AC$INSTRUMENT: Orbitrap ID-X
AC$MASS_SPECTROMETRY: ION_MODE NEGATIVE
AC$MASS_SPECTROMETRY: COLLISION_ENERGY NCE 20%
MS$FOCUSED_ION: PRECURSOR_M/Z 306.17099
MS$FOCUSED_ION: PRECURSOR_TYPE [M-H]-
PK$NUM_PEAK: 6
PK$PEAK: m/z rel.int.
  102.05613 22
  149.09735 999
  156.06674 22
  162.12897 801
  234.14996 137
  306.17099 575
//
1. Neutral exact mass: 307.1784
2. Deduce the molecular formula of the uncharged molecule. C17H25NO4
3. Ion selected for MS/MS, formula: C17H24NO4-
4. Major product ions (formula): 234.14996 C14H20NO2-, 162.12897 C11H16N-, 149.09735 C10H13O-
5. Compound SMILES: CC(Oc1cccc(C(C)(C)C)c1)C(=O)N(C)CCC(=O)O
